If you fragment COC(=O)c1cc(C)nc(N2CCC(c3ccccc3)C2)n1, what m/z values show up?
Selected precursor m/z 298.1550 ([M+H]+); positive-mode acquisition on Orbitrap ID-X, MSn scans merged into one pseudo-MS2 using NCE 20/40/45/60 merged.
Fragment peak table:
big peaks (over 30%): 91.0540, 120.0554, 131.0853, 298.1551
mid-size peaks (5 to 30%): 67.0289, 79.0288, 108.0554, 116.0619, 129.0696, 180.0767, 238.1339
small peaks (up to 5%): 55.0290, 65.0385, 128.0619, 160.0868, 166.0610
